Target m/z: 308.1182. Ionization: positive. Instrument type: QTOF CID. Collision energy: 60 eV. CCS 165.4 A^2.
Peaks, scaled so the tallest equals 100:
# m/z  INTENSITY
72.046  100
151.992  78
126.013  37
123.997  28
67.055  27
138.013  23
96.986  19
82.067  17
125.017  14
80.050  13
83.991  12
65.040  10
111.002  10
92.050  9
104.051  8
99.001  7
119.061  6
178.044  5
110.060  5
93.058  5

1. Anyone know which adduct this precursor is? [M+H]+
2. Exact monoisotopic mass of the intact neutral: 307.1103
3. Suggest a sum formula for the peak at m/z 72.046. C3H6NO+
4. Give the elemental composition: C13H17N5O2S
5. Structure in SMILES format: CN(C)C(=O)N1CCC(c2nc(-c3cscn3)no2)CC1
